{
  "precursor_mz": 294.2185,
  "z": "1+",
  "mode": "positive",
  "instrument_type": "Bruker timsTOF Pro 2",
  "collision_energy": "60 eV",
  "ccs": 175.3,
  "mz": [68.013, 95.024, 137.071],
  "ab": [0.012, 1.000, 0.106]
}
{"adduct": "[M+H]+", "candidate_formulas": "C13H28FN3O3 (-0.8 ppm), C16H27N3O2 (+3.1 ppm), C11H28ClN7 (+6.0 ppm), C13H31N3O2S (-8.4 ppm); 9 CHNOPSFCl formulas within 10 ppm", "formula": "C16H27N3O2", "precursor_ion": "C16H28N3O2+", "fragments": "137.071 C7H9N2O+; 95.024 C4H3N2O+", "smiles": "CCCn1cc(C(=O)NCC2CCOC2C(C)(C)C)cn1"}
